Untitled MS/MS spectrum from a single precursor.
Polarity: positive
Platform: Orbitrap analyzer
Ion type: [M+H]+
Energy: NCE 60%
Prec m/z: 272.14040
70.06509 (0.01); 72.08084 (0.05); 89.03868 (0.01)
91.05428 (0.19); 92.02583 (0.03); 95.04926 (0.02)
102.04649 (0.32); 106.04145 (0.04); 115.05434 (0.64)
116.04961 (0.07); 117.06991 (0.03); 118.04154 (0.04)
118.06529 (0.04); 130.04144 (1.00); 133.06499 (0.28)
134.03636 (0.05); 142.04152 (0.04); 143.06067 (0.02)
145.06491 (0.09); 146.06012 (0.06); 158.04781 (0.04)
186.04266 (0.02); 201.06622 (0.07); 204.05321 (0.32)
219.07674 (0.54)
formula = C15H17N3O2
smiles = COc1ccccc1-c1cc(C(=O)N2CC(C)C2)[nH]n1
